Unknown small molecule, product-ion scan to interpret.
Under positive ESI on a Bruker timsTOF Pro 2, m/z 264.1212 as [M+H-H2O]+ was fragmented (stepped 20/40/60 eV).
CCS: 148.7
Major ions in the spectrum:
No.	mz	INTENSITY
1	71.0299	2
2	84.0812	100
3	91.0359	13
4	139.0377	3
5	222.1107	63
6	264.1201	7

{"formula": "C12H18F3NO3", "smiles": "CC(CC(=O)N1CCCCC1CC(=O)O)C(F)(F)F"}
